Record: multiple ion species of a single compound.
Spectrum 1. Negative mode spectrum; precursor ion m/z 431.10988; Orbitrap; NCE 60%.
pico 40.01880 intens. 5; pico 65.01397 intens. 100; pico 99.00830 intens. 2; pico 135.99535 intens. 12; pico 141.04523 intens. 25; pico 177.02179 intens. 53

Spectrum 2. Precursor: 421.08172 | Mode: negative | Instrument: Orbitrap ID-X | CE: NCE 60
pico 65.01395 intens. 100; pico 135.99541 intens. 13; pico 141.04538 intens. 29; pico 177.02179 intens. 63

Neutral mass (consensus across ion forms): 386.1117 from 431.10988 as [M+HCOO]-, 386.1123 from 421.08172 as [M+Cl]-
formula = C17H18ClF3N4O
fragments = from the [M+Cl]- precursor, 141.04538 C9H5N2-, 65.01395 C3HN2-
smiles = O=C(NCC1CCN(CC(F)(F)F)C1)c1cc(-c2ccccc2Cl)n[nH]1
